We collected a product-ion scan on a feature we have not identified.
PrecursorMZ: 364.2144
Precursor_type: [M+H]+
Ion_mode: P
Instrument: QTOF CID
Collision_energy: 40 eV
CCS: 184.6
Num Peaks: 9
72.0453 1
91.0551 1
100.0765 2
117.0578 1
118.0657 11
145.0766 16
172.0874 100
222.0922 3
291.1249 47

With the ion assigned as [M+H]+, the free molecule has mass 364.2144 - 1.0073 = 363.2071.
Exam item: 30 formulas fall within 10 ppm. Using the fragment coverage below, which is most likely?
C18H26FN5O2 +0.2 ppm, 72%
C19H30N3O2P -1.2 ppm, 98%
C20H30ClN3O -1.7 ppm, 98%
C21H25N5O +3.3 ppm, 100%
C20H29NO5 +7.0 ppm, 90%
Assigned: C21H25N5O; ppm error +3.3; rings + double bonds 12.
Annotated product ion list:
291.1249 C17H15N4O+, loss of diethylamine (C4H11N)
172.0874 C10H10N3+, loss of C11H16N2O
145.0766 C9H9N2+, loss of C12H17N3O
118.0657 C8H8N+, loss of C13H18N4O
Annotation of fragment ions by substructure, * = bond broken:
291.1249 *C(=O)c1ccc(NCc2ccc(-n3cncn3)c(C)c2)cc1
172.0874 *Cc1ccc(-n2cncn2)c(C)c1
118.0657 *NCc1ccc(*)c(C)c1
Everything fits CCN(CC)C(=O)c1ccc(NCc2ccc(-n3cncn3)c(C)c2)cc1, a C21H25N5O molecule.
